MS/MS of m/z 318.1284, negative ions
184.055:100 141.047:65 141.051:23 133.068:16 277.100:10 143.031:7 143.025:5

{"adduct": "[M-H]-", "neutral_mass": "319.1354", "candidate_formulas": "C16H21N3O2S (+0.7 ppm), C16H18F5N (-0.8 ppm), C11H24F3N3S2 (-2.2 ppm); 42 CHNOPSFCl formulas within 10 ppm", "formula": "C16H21N3O2S", "groups": "alcohol, urea, benzene ring, thiazole", "smiles": "Cc1nc(C)sc1CNC(=O)NC(CO)Cc1ccccc1", "instrument": "Bruker timsTOF Pro 2", "collision_energy": "20 eV", "ccs": "179.7"}
